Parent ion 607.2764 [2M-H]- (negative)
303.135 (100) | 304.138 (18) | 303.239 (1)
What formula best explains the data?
C16H20N2O4
Main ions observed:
303.135 C16H19N2O4-
double_bond_equivalents:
8
MS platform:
Bruker timsTOF Pro 2
Energy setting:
20 eV
Collision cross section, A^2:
241.6
